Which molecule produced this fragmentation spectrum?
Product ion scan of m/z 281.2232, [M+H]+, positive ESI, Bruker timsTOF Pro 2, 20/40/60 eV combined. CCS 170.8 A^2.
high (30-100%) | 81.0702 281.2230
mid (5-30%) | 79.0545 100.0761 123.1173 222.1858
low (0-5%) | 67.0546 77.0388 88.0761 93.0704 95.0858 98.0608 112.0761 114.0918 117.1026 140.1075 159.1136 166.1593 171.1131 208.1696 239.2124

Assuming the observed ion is [M+H]+, M is 281.2232 - 1.0073 = 280.2159 Da.
Of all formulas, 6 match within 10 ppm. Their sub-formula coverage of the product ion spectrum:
C13H29FN2O3 -1.1 ppm, 2%
C16H28N2O2 +3.0 ppm, 100%
C9H25FN8O +8.5 ppm, 25%
C16H28N2O2 explains m/z 159.1136 as C7H15N2O2+, a fragment for which C9H25FN8O has no subformula.
Consensus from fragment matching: C16H28N2O2 (+3.0 ppm error, RDBE 4).
Proposed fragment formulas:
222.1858 C14H24NO+, loss of C2H5NO
159.1136 C7H15N2O2+, loss of C9H14
123.1173 C9H15+, loss of C7H14N2O2
114.0918 C6H12NO+, loss of C10H17NO
100.0761 C5H10NO+, loss of C11H19NO; methylene-morpholinium
95.0858 C7H11+, loss of C9H18N2O2
81.0702 C6H9+, loss of C10H20N2O2
79.0545 C6H7+, loss of C10H22N2O2
Annotated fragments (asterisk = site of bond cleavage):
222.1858 *CC1CN(CC2C(C)=CCCC2C)CCO1
159.1136 *N1CCOC(CNC(C)=O)C1
123.1173 *CC1C(C)=CCCC1C
114.0918 *CC1CN(C*)CCO1
Solution: N-({4-[(2,6-dimethylcyclohex-2-en-1-yl)methyl]morpholin-2-yl}methyl)acetamide (C16H28N2O2), SMILES CC(=O)NCC1CN(CC2C(C)=CCCC2C)CCO1.
